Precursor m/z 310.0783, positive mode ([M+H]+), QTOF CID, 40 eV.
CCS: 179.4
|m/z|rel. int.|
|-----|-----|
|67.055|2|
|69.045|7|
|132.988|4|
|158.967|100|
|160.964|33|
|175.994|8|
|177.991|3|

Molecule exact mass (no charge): 309.0703
Which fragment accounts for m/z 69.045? C3H5N2+
Mass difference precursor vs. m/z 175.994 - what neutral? C8H10N2
Give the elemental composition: C14H16ClN3OS
Functional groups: amide, thiophene, imidazole, aryl chloride
Which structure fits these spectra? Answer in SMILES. Cc1csc(C(=O)NC2CC(Cn3ccnc3)C2)c1Cl
